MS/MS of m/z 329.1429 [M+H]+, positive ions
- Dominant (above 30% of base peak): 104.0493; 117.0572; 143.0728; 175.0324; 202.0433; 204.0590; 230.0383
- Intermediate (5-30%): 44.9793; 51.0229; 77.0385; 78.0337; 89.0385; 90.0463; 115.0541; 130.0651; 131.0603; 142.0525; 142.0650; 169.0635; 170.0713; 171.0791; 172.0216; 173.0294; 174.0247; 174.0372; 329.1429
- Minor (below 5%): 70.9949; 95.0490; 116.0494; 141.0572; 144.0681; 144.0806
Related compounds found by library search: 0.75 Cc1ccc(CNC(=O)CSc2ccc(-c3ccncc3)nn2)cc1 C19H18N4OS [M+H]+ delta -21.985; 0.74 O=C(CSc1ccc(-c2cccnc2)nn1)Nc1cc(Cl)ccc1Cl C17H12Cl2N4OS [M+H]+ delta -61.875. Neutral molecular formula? C17H20N4OS. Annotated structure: O=C(CSc1ccc(-c2ccncc2)nn1)NC1CCCCC1. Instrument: Orbitrap ID-X, MSn scans merged into one pseudo-MS2. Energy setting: stepped or merged NCE 20/40/45/60.
